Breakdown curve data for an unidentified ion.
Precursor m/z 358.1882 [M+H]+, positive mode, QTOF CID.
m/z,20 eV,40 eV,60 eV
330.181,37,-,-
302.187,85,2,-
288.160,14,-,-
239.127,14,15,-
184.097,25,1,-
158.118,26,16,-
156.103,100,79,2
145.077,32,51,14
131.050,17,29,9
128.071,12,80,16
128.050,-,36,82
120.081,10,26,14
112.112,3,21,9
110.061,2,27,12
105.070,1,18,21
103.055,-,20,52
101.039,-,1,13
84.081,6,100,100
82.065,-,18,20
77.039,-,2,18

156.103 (C8H14NO2+) is most intense at low collision energy but is overtaken by 84.081 (C5H10N+) at high collision energy.
{"fragments": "288.160 C17H22NO3+; 184.097 C9H14NO3+; 158.118 C8H16NO2+; 156.103 C8H14NO2+; 131.050 C9H7O+; 128.071 C6H10NO2+; 128.050 C9H6N+; 120.081 C8H10N+", "formula": "C18H23N5O3", "smiles": "CCOC(=O)C1CCCN(C(=O)C(Cc2ccccc2)n2cnnn2)C1", "name": "ethyl 1-[3-phenyl-2-(1H-1,2,3,4-tetrazol-1-yl)propanoyl]piperidine-3-carboxylate"}
